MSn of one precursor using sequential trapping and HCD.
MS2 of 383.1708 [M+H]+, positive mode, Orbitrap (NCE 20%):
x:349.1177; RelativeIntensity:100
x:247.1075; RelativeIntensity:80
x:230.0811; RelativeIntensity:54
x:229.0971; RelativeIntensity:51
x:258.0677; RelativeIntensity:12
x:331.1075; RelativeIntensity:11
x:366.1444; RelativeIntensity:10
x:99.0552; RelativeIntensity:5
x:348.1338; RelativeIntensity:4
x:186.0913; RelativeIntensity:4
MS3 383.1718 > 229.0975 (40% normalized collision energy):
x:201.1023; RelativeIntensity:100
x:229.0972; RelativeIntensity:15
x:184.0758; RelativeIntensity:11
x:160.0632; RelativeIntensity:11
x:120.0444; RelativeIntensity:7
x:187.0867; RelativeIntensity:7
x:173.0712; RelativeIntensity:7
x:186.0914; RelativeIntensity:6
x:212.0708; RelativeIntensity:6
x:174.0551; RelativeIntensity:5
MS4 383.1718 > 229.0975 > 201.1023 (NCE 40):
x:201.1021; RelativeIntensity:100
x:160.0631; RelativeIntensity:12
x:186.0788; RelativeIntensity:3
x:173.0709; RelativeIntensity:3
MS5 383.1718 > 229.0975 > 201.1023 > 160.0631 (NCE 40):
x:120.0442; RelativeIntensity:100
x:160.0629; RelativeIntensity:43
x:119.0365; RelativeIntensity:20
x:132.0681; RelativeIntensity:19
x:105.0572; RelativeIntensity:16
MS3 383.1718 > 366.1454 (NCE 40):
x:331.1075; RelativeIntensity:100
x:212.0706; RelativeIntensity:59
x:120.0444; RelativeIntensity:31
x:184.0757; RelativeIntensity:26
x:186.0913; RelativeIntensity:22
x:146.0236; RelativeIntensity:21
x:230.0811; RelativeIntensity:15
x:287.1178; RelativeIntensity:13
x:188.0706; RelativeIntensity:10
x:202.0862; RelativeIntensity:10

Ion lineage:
C20H23N4O4+ -(C7H10N2O2)-> C13H13N2O2+ -(CO)-> C12H13N2O+ -(C3H5)-> C9H8N2O+
C20H23N4O4+ -(H3N)-> C20H20N3O4+
Formula: C20H22N4O4
Smiles: NC(=O)c1ccccc1NC(=O)CCCCC(=O)Nc1ccccc1C(N)=O
